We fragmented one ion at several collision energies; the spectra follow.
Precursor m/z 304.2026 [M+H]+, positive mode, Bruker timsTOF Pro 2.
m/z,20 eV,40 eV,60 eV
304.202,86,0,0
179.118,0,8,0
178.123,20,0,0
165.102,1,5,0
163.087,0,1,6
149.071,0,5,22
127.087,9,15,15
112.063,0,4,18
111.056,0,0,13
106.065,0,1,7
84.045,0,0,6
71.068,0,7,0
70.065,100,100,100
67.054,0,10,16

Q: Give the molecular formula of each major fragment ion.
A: 178.123 C11H16NO+; 149.071 C8H9N2O+; 127.087 C6H11N2O+; 112.063 C5H8N2O+; 111.056 C5H7N2O+; 70.065 C4H8N+; 67.054 C5H7+
Q: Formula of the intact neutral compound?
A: C17H25N3O2
Q: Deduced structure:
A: COc1c(C2CCCN2C(=O)CC2C=CCC2)c(C)nn1C
